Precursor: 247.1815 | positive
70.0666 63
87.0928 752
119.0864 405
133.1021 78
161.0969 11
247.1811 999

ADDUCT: [M+H]+
NEUTRAL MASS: 246.1732
CANDIDATE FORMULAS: C13H27O2P (-2.6 ppm), C14H27ClO (-3.3 ppm), C15H22N2O (+4.1 ppm), C12H26N2OS (-9.6 ppm); 5 CHNOPSFCl formulas within 10 ppm
FORMULA: C15H22N2O
FRAGMENTS: 133.1021 C10H13+, 119.0864 C9H11+, 87.0928 C4H11N2+, 70.0666 C4H8N+
SMILES: Cc1ccc(CCC(=O)N2CCC(N)C2)c(C)c1
INSTRUMENT: Bruker timsTOF Pro 2
COLLISION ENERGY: 20 eV
